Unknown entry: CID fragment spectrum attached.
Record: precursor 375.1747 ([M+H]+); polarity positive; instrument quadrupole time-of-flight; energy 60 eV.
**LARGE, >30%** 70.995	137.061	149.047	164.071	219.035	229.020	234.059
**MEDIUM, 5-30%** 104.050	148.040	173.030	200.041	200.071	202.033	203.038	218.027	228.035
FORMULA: C20H26N2O3S
NAME: 2-[2-(2,3-dimethoxyphenyl)-1,3-thiazol-4-yl]-N-(4-methylcyclohexyl)acetamide
SMILES: COc1cccc(-c2nc(CC(=O)NC3CCC(C)CC3)cs2)c1OC
